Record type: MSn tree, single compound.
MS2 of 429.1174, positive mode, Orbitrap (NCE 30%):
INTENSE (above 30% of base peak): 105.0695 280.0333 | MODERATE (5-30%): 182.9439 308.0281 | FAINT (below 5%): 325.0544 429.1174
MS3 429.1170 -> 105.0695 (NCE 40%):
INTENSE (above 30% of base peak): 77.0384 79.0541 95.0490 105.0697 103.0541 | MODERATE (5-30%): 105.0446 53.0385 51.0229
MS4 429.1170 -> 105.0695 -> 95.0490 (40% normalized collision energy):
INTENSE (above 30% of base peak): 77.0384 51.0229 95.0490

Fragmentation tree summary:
C22H26BrN2O2+ -(C14H17BrN2O2)-> C8H9+
- How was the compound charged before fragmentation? [M+H]+
- Neutral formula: C22H25BrN2O2
- Write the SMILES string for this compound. Cc1ccc(CNC(=O)C2(C)CCCN(C(=O)c3cccc(Br)c3)C2)cc1
